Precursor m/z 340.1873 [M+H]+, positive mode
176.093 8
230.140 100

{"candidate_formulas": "C9H22F5N7O (-1.7 ppm), C17H21N7O (-2.2 ppm), C14H27F2N3O2S (+2.4 ppm); 17 CHNOPSFCl formulas within 5 ppm", "formula": "C17H21N7O", "fragments": "230.140 C12H16N5+; 176.093 C8H10N5+", "groups": "piperidine; pyrazole; pyrimidine", "smiles": "c12cnn(C)c1ncnc2N1CCCC(COc2ncc(C)cn2)C1", "instrument": "Orbitrap ID-X", "collision_energy": "30% (normalized)"}
